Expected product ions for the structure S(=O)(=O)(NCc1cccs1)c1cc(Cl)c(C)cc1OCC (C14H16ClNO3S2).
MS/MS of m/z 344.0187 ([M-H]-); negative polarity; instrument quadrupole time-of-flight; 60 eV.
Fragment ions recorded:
(141.011,100), (82.996,29), (63.963,11), (105.033,11)
Collision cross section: 175.4
